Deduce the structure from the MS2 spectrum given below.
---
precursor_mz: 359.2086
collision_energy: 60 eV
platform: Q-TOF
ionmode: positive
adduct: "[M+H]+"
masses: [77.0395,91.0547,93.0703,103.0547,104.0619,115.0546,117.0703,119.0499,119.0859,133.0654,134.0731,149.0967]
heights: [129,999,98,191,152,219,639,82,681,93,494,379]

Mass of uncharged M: 358.2005
Precursor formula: C19H27N4O3+
Which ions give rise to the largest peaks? 149.0967 C10H13O+; 134.0731 C7H8N3+; 119.0859 C9H11+; 117.0703 C9H9+; 91.0547 C7H7+
Peak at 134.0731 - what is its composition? C7H8N3+
Determine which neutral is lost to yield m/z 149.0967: C9H14N4O2
Class-specific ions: 91.0547 = benzyl/tropylium, 77.0395 = phenyl
Provide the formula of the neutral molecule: C19H26N4O3
Ring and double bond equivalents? 9
Which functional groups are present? methoxy, urea, benzene ring, pyrazole
In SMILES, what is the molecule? C1CCC(Cn2cc(NC(=O)NCCc3cc(C)ccc3OC)cn2)O1
